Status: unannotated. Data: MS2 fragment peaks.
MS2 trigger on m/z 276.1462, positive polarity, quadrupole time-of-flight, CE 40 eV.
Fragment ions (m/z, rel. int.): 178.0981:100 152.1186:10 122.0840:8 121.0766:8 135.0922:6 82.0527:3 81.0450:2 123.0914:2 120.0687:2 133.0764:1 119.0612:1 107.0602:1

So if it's [M+H]+, the molecule itself is 276.1462 - 1.0073 = 275.1389 Da.
Note: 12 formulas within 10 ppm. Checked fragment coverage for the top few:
C10H18FN5O3 -1.6 ppm, 29%
C13H17N5O2 +2.5 ppm, 100%
C11H22N3O3P -3.5 ppm, 29%
C8H18ClN9 +5.6 ppm, 98%
Both C13H17N5O2 and C8H18ClN9 account for the product ions equally. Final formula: C13H17N5O2 (+2.5 ppm, RDBE 8).
The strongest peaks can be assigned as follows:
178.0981 C9H12N3O+, loss of C4H6N2O
152.1186 C8H14N3+, loss of C5H4N2O2
135.0922 C8H11N2+, loss of C5H7N3O2
122.0840 C7H10N2+, loss of C6H8N3O2
121.0766 C7H9N2+, loss of C6H9N3O2
Fragment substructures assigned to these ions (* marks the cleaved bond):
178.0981 *C(=O)NCC1CCc2nccn2C1
152.1186 *NCC1CCc2nccn2C1
135.0922 *CC1CCc2nccn2C1
122.0840 *C1CCc2nccn2C1
The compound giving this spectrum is 1-({5H,6H,7H,8H-imidazo[1,2-a]pyridin-6-yl}methyl)-3-(4-methyl-1,2-oxazol-3-yl)urea, C13H17N5O2, SMILES Cc1conc1NC(=O)NCC1CCc2nccn2C1.
